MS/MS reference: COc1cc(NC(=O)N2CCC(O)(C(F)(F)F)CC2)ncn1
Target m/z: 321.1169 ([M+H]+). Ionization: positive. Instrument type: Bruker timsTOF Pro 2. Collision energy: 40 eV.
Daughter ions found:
105.0516;2[C5H7F2+]  111.0196;40  115.0359;5[C6H5F2+]  132.0627;9[C6H8F2N+]  135.0425;4[C6H6F3+]  152.0462;100  170.0796;16[C6H11F3NO+]  196.0589;8[C7H9F3NO2+]
Collision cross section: 168.9
